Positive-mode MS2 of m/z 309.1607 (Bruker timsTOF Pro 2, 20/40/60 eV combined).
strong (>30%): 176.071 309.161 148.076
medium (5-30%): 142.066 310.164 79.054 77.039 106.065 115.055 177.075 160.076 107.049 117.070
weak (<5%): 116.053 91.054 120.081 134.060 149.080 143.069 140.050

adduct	[M+H]+
formula	C19H20N2O2
fragments	176.071 C10H10NO2+, 148.076 C9H10NO+, 142.066 C10H8N+, 79.054 C6H7+, 77.039 C6H5+
groups	amide; benzene ring
smiles	CC(=O)Nc1cc(C(=O)N2CCc3ccccc3C2)ccc1C
